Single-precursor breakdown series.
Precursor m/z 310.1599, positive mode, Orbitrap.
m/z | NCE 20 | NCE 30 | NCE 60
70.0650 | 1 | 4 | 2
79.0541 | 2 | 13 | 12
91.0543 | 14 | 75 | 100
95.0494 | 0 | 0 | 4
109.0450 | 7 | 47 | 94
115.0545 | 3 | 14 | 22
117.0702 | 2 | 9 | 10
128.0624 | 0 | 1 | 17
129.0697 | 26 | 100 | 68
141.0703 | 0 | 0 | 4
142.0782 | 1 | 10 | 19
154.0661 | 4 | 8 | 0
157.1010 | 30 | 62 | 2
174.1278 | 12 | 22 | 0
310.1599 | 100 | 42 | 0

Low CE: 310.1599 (C20H21FNO+) most intense. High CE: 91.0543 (C7H7+) most intense.
adduct: [M+H]+
formula: C20H20FNO
smiles: O=C(Cc1ccc(F)cc1)N1CC2(CC(c3ccccc3)C2)C1
